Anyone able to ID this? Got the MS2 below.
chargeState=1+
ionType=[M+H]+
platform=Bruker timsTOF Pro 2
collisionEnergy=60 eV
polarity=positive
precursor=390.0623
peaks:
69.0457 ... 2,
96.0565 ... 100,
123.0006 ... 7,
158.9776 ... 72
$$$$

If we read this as [M+H]+, the neutral should be 390.0623 - 1.0073 = 389.0550 Da.
Elemental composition C16H13Cl2N7O (-2.2 ppm, RDBE 13), picked from 183 formulas within 10 ppm.
Main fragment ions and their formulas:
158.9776 C7H5Cl2+, loss of C9H9N7O
123.0006 C7H4Cl+, loss of C9H10ClN7O
96.0565 C4H6N3+, loss of C12H8Cl2N4O
Which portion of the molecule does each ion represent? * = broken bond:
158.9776 *Cc1ccc(Cl)cc1Cl
96.0565 *Cc1ncnn1C
Solution: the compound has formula C16H13Cl2N7O and SMILES Cn1ncnc1Cn1cnc2c(cnn2Cc2ccc(Cl)cc2Cl)c1=O.
